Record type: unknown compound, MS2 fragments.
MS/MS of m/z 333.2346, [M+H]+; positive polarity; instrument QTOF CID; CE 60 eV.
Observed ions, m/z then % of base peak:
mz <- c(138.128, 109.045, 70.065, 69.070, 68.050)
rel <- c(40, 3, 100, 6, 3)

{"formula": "C20H29FN2O", "groups": "amide, tertiary amine, benzene ring, pyrrolidine, aryl fluoride", "smiles": "CC(C)(CNC(=O)C1CCCN1C1CCCC1)c1cccc(F)c1"}
